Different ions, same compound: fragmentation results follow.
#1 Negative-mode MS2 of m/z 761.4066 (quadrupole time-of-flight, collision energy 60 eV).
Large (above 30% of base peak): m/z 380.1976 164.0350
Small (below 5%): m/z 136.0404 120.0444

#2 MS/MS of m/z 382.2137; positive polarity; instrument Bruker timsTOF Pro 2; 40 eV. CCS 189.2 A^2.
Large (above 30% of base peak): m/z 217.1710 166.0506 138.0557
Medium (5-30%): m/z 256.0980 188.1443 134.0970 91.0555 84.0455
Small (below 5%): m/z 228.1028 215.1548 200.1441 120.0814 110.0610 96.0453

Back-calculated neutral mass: 381.2069 from 761.4066 as [2M-H]-, 381.2064 from 382.2137 as [M+H]+.
What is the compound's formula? C22H27N3O3. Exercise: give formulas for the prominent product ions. from the [2M-H]- precursor, 380.1976 C22H26N3O3-, 164.0350 C8H6NO3-. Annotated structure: Cc1cc(O)cc(=O)n1CC(=O)N1CCC2(CCN(Cc3ccccc3)C2)C1.
